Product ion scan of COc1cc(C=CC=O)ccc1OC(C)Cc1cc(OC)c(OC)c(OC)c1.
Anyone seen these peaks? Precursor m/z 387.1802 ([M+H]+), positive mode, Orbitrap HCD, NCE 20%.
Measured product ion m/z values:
139.075 5 C8H11O2+
165.055 3 C9H9O3+
179.070 12 C10H11O3+
181.086 3 C10H13O3+
209.081 6 C11H13O4+
209.117 100 C12H17O3+
223.116 62
249.112 2
287.128 4 C17H19O4+
